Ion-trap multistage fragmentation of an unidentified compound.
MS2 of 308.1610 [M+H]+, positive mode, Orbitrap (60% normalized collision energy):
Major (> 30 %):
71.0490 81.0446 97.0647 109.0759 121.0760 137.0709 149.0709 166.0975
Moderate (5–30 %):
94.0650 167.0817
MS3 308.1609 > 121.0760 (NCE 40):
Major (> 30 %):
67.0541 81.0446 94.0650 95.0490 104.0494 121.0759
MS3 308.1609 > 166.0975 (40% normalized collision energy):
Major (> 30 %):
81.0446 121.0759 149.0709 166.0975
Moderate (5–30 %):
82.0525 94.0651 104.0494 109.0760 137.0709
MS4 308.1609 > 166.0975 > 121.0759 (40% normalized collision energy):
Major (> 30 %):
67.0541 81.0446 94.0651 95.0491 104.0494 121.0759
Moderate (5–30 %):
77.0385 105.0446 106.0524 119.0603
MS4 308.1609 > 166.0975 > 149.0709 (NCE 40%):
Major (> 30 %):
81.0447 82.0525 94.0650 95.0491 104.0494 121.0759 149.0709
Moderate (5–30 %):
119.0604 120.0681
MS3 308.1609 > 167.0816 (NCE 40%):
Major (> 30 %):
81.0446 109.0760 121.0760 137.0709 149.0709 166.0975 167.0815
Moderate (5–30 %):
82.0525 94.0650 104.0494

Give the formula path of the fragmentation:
C15H22N3O4+ -(C8H13NO4)-> C7H9N2+
C15H22N3O4+ -(C7H10O3)-> C8H12N3O+ -(CH3NO)-> C7H9N2+
C15H22N3O4+ -(C7H10O3)-> C8H12N3O+ -(H3N)-> C8H9N2O+
From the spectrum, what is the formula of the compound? C15H21N3O4. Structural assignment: C1CC(C(=O)NC2(CC(=O)O)CCCOC2)Cn2cncc21.
